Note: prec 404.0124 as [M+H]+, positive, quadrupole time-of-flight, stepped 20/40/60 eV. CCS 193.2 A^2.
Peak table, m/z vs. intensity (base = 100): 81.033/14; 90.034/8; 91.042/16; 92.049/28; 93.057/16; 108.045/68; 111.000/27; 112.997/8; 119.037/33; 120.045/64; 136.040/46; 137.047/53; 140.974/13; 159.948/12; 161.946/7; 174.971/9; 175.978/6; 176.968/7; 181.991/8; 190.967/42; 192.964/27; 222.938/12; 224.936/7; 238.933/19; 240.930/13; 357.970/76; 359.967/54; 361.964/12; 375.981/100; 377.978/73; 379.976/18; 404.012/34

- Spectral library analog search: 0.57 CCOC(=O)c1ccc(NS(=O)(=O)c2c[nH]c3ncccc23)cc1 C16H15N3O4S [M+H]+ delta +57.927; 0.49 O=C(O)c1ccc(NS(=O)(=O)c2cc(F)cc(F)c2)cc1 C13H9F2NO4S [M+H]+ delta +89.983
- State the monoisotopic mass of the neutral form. 403.0048
- What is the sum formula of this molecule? C16H15Cl2NO5S
- Assign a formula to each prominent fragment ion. 375.981 C14H12Cl2NO5S+; 357.970 C14H10Cl2NO4S+; 137.047 C7H7NO2+; 136.040 C7H6NO2+; 120.045 C7H6NO+; 119.037 C7H5NO+; 108.045 C6H6NO+; 92.049 C6H6N+
- 2D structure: CCOC(=O)c1ccc(NS(=O)(=O)c2ccc(Cl)c(Cl)c2OC)cc1
